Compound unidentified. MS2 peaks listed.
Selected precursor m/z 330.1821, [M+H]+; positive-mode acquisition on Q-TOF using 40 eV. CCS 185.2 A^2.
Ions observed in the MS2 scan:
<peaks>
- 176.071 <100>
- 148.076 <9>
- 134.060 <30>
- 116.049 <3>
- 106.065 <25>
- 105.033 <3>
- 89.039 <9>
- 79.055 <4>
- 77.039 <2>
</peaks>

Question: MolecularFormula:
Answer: C18H23N3O3
Question: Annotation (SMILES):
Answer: c1cc(C(=O)N(C)C2CCN(CC=C)C2=O)ccc1CNC(C)=O
Question: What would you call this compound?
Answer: 4-(acetamidomethyl)-N-methyl-N-[2-oxo-1-(prop-2-en-1-yl)pyrrolidin-3-yl]benzamide
